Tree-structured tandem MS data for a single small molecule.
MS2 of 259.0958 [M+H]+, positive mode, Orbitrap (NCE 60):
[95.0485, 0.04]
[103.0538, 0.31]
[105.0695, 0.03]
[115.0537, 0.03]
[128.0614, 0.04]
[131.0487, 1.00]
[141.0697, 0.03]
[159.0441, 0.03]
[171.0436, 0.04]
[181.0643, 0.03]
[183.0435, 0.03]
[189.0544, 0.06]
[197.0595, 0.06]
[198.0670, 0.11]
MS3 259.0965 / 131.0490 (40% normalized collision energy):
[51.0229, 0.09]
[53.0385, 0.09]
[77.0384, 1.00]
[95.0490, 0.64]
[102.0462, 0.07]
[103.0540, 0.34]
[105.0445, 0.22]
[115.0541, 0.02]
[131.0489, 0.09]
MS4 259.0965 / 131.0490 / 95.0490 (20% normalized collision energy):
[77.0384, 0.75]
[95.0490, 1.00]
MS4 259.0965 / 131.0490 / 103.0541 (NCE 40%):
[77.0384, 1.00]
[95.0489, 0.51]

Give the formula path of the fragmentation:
C15H15O4+, minus C6H8O3 gives C9H7O+, minus C3 gives C6H7O+
C15H15O4+, minus C6H8O3 gives C9H7O+, minus CO gives C8H7+
State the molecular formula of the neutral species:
C15H14O4
Biosynthetic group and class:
Shikimates and Phenylpropanoids; Coumarins
Identified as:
Murrayone
SMILES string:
C=C(C)C(=O)Cc1c(OC)ccc2ccc(=O)oc12
Natural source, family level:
Rutaceae
